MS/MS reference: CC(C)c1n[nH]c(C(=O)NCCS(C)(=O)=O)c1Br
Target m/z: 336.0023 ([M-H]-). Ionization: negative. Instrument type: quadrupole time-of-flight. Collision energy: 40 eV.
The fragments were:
short (0-5%): 117.9306,171.9625
medium (5-30%): 78.9186,78.9868
tall (30-100%): 186.9878
Ion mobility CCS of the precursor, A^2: 178.7
